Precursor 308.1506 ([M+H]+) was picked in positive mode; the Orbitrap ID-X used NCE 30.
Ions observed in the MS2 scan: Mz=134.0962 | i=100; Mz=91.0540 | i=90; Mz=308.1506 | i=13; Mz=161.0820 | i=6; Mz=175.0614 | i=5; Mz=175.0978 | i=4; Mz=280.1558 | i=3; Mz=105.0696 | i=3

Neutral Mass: 307.1433
Formula: C17H17N5O
Groups: lactam, aniline nitrogen, benzene ring, piperazine, pyrazole
Smiles: O=C1CN(c2nccn3nccc23)CCN1Cc1ccccc1
